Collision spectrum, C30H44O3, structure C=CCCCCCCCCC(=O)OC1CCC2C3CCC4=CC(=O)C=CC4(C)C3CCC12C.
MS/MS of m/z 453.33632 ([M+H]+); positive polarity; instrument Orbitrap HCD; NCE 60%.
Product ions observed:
m/z: 55.05405 67.05397 79.05393 81.06960 93.06961 107.08527 121.06457 135.11673
Abund: 33 83 45 59 59 40 100 49
ann: [C4H7+] [C5H7+] [C6H7+] [C6H9+] [C7H9+] [C8H11+] [C8H9O+] [C10H15+]
